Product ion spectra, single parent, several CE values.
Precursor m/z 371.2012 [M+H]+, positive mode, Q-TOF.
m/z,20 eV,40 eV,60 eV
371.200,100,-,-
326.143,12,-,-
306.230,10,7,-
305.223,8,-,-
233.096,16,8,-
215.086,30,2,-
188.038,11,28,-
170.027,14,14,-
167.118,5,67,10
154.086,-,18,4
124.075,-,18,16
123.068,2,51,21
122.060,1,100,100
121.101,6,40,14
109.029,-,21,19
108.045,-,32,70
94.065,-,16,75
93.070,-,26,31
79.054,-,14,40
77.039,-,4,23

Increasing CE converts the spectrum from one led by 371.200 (C18H31N2O4S+) to one led by 122.060 (C7H8NO+).
1. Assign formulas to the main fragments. 326.143 C16H24NO4S+, 188.038 C7H10NO3S+, 170.027 C7H8NO2S+, 167.118 C9H15N2O+, 124.075 C7H10NO+, 123.068 C7H9NO+, 122.060 C7H8NO+, 121.101 C9H13+
2. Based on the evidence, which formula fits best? C18H30N2O4S
3. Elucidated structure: CN(C)C(=O)C1CCS(=O)(=O)C12CN(C(=O)CCCC1CCCC1)C2
